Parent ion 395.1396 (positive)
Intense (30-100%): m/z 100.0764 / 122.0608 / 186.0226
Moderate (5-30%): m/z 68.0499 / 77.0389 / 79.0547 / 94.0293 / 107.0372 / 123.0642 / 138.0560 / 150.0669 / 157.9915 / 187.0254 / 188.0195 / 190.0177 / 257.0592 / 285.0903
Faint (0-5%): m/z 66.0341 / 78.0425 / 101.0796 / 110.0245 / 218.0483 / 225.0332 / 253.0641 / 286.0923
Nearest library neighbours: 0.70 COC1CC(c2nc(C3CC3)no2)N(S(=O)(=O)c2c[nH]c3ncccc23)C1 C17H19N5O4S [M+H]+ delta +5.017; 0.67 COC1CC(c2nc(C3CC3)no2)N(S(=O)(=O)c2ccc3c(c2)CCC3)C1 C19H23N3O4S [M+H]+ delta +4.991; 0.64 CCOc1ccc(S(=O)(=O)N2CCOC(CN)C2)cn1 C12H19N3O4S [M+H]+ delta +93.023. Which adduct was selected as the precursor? [M+H]+. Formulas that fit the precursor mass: C17H22N4O5S (+3.1 ppm), C18H15FN8O2 (+5.4 ppm), C12H27ClN2O10 (-7.9 ppm), C15H22N8OS2 (-8.8 ppm); 157 CHNOPSFCl formulas within 10 ppm. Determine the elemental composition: C17H22N4O5S. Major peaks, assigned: 186.0226 C7H8NO3S+; 122.0608 C7H8NO+; 100.0764 C5H10NO+. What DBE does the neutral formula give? 9. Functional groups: methoxy, sulfonamide, pyridine, pyrrolidine. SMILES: CCOc1ccc(S(=O)(=O)N2CC(OC)CC2c2nc(C3CC3)no2)cn1. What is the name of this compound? 5-{[(2R,4S)-2-(3-cyclopropyl-1,2,4-oxadiazol-5-yl)-4-methoxypyrrolidin-1-yl]sulfonyl}-2-ethoxypyridine. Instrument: Bruker timsTOF Pro 2. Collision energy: 40 eV. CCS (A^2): 188.2.
